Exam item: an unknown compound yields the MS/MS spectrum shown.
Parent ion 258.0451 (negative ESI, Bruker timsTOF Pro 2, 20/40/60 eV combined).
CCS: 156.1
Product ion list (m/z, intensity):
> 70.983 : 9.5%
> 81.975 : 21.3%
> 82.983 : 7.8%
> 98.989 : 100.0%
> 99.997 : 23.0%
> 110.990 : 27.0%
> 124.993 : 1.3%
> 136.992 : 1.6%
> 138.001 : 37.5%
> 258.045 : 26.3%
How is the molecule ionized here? [M-H]-
Neutral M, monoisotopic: 259.0528
The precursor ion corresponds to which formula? C11H8N5OS-
Write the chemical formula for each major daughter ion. 99.997 C2H2N3S-
Composition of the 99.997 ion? C2H2N3S-
Neutral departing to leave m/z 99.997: C9H6N2O
What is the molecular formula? C11H9N5OS
Compute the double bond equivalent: 10
Functional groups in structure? thioether, benzene ring
Can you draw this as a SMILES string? c1ccc(-c2nnc(CSc3nnc[nH]3)o2)cc1
Compound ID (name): 2-phenyl-5-[(4H-1,2,4-triazol-3-ylsulfanyl)methyl]-1,3,4-oxadiazole
